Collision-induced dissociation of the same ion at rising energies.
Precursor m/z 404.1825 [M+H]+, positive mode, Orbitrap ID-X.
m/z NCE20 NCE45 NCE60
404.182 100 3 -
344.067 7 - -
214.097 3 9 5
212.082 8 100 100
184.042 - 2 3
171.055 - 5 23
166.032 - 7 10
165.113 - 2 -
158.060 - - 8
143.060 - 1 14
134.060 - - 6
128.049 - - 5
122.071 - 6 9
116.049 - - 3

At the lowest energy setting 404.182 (C21H22N7O2+) is the base peak; at the highest, 212.082 (C12H10N3O+) is.
FRAGMENTS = 212.082 C12H10N3O+; 171.055 C10H7N2O+; 143.060 C9H7N2+
FORMULA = C21H21N7O2
NAME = 2-[6-(5-METHYL-1,3,4-OXADIAZOL-2-YL)-1H-INDOL-1-YL]-1-[4-(PYRIMIDIN-2-YL)PIPERAZIN-1-YL]ETHAN-1-ONE
SMILES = Cc1nnc(-c2ccc3ccn(CC(=O)N4CCN(c5ncccn5)CC4)c3c2)o1
